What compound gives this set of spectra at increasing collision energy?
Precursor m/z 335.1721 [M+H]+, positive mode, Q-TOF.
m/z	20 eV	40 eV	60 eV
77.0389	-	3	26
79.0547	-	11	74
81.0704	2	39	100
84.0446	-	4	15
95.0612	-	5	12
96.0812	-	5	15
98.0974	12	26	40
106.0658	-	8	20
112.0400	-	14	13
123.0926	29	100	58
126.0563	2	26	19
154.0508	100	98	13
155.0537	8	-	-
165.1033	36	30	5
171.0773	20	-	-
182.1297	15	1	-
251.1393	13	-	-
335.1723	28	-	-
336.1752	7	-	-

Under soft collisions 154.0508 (C7H8NO3+) leads; under hard collisions 81.0704 (C6H9+) leads.
What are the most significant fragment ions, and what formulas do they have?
251.1393 C13H19N2O3+, 182.1297 C9H16N3O+, 171.0773 C7H11N2O3+, 165.1033 C9H13N2O+, 154.0508 C7H8NO3+, 126.0563 C6H8NO2+, 123.0926 C7H11N2+, 112.0400 C5H6NO2+
Neutral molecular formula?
C16H22N4O4
Propose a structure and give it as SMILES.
Cc1nc(C2(NC(=O)CCN3C(=O)CCC3=O)CCCCC2)no1
